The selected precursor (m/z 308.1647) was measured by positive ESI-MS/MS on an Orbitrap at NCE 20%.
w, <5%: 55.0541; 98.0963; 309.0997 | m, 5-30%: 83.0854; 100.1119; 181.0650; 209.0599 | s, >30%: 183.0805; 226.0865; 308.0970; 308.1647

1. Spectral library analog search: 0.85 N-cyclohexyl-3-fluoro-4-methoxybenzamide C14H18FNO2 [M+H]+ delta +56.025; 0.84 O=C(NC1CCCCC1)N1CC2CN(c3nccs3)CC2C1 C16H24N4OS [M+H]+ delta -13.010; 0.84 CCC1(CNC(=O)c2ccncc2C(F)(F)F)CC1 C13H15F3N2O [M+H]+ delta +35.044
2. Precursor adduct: [M+H]+
3. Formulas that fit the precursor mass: C11H23FN5O2P (+0.3 ppm), C12H23ClFN5O (-0.3 ppm), C20H21NO2 (+0.6 ppm), C13H21N7S (-1.6 ppm), C10H19F2N7O2 (+1.9 ppm); 13 CHNOPSFCl formulas within 5 ppm
4. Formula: C20H21NO2
5. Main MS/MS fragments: 226.0865 C14H12NO2+; 209.0599 C14H9O2+; 183.0805 C13H11O+; 181.0650 C13H9O+; 100.1119 C6H14N+; 83.0854 C6H11+
6. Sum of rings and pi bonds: 11
